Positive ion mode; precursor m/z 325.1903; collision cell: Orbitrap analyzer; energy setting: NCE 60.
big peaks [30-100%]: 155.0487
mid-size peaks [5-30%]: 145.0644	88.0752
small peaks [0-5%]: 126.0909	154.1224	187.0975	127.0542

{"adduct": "[M+H]+", "formula": "C20H24N2O2", "smiles": "C1CCC1(CNC(=O)c1cccc2ccccc12)N1CCOCC1"}
